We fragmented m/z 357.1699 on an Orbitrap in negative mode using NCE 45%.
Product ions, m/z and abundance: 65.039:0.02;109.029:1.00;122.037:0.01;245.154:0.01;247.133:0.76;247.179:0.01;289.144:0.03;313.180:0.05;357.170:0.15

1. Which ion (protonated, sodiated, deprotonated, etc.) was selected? [M-H]-
2. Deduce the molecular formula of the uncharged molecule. C21H26O5
3. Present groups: ketone, phenol, benzene ring, long alkyl chain
4. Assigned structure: C(CCCCC(=O)c1c(O)cccc1O)CCCc1ccc(O)c(O)c1
5. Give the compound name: Malabaricone C
6. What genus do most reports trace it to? Myristica
